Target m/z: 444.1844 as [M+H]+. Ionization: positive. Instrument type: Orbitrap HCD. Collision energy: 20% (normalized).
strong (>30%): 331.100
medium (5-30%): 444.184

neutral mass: 443.1776
formula: C24H27ClFN3O2
precursor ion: C24H28ClFN3O2+
fragments: 331.100 C18H17ClFN2O+
smiles: c12ccccc1CCN(CC(=O)NCc1ccc(F)cc1Cl)C2C(=O)N1CCCCC1
name: N-[(2-CHLORO-4-FLUOROPHENYL)METHYL]-2-[1-(PIPERIDINE-1-CARBONYL)-1,2,3,4-TETRAHYDROISOQUINOLIN-2-YL]ACETAMIDE
